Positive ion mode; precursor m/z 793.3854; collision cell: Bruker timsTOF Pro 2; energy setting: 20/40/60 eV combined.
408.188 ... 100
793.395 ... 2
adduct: [2M+Na]+
neutral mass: 385.1977
formula: C19H26F3N3O2
